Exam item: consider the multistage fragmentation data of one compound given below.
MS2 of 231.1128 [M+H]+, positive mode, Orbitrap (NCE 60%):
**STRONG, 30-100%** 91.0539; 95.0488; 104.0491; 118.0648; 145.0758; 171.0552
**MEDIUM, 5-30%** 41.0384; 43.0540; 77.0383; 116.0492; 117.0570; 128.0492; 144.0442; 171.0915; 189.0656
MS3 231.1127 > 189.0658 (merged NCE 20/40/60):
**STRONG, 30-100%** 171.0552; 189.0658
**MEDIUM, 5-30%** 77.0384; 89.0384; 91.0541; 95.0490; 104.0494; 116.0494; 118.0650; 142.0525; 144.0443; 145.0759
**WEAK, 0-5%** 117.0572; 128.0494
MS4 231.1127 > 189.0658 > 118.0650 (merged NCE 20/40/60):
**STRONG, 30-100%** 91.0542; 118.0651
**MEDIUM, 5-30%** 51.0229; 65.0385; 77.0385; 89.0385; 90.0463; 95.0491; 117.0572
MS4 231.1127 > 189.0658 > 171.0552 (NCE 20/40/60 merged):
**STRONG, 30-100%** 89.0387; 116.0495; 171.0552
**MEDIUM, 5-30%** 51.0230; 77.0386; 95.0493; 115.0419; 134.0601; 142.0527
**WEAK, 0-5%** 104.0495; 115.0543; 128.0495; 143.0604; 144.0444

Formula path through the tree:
C13H15N2O2+ -(C3H6)-> C10H9N2O2+ -(H2O)-> C10H7N2O+
1. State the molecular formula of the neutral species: C13H14N2O2
2. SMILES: CC(C)c1c(C(=O)O)cnn1-c1ccccc1
